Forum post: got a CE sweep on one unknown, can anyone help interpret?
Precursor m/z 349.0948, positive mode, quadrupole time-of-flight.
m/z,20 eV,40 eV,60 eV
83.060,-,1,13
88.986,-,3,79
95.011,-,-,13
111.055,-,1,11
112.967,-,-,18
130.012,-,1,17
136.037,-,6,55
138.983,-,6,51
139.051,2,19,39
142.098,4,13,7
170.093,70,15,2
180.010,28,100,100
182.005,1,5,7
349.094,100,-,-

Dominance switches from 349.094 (C13H16F3N4O2S+) to 180.010 (C6H5F3NS+) across the collision energy range.
Question: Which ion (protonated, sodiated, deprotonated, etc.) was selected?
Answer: [M+H]+
Question: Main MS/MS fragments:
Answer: 180.010 C6H5F3NS+; 170.093 C7H12N3O2+; 142.098 C6H12N3O+; 139.051 C6H7N2O2+; 130.012 C5H5FNS+; 111.055 C5H7N2O+; 83.060 C4H7N2+
Question: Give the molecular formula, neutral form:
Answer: C13H15F3N4O2S
Question: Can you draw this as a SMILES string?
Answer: Cc1nc(C(F)(F)F)c(CN2CCN3C(=O)C(=O)NCC3C2)s1
